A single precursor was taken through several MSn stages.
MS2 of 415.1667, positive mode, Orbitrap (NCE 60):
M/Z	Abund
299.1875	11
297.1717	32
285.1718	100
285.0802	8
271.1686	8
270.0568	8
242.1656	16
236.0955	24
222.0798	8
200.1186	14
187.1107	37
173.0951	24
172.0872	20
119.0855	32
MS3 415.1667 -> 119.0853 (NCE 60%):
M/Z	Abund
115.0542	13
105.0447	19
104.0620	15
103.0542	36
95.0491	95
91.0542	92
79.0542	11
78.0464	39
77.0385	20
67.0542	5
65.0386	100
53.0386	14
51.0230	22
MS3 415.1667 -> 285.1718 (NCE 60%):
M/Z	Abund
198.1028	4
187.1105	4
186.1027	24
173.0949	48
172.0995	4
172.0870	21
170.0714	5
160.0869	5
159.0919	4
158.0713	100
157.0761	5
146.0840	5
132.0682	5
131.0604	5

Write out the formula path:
C19H29Cl2N4O2+ -(C3H8Cl2O)-> C16H21N4O+
ADDUCT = [M+H]+
FORMULA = C19H28Cl2N4O2
NAME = Tinostamustine
SMILES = Cn1c(CCCCCCC(=O)NO)nc2cc(N(CCCl)CCCl)ccc21
